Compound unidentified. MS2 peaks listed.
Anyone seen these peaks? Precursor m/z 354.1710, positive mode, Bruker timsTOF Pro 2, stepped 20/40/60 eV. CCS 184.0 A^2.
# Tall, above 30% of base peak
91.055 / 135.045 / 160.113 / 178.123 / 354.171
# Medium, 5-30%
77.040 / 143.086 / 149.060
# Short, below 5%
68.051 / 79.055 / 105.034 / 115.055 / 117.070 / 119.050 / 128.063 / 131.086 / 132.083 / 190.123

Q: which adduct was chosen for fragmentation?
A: [M+H]+
Q: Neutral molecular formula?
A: C21H23NO4
Q: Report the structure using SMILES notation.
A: O=C(CCc1cccc2c1OCO2)N1CCC(CO)(c2ccccc2)C1
Q: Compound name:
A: 3-(1,3-dioxaindan-4-yl)-1-[3-(hydroxymethyl)-3-phenylpyrrolidin-1-yl]propan-1-one
